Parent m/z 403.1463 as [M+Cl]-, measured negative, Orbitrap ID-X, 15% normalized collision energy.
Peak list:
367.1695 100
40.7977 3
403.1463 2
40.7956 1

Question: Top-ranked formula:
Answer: C18H28N2O4S
Question: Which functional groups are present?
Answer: amide, methoxy, sulfonamide, benzene ring, long alkyl chain
Question: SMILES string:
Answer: COc1ccc(S(=O)(=O)NCCC(=O)NC2CCCCCCC2)cc1
